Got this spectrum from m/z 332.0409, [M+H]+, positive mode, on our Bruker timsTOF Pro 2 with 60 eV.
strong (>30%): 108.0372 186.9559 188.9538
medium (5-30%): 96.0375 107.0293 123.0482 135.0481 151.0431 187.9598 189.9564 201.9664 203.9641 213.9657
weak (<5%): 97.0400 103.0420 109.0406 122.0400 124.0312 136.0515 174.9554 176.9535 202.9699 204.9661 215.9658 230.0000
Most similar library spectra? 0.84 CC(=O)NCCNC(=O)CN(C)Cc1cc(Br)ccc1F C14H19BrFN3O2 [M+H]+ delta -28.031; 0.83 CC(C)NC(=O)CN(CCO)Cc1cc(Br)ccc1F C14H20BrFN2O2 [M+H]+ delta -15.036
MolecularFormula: C12H15BrFN3O2
Interpret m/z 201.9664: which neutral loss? C5H10N2O2
Candidate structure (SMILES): N(C)(C)C(=O)CNC(C(N)=O)c1ccc(Br)cc1F
